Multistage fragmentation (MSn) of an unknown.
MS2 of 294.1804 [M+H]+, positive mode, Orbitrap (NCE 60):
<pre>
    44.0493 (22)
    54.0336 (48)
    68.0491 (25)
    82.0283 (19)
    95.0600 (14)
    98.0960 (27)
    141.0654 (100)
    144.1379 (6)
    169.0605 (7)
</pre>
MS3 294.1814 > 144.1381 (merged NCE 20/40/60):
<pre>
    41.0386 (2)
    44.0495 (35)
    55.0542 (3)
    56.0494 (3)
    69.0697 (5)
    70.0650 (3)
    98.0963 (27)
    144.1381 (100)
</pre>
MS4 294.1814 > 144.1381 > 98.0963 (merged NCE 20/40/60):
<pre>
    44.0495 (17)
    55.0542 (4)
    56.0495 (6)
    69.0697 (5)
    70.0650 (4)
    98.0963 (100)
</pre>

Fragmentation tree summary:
C15H24N3O3+ -(C7H6N2O2)-> C8H18NO+ -(C2H6O)-> C6H12N+
Formula	C15H23N3O3
Smiles	CCOCC1CCCN(C(=O)c2nc(C)c(C)[nH]c2=O)C1
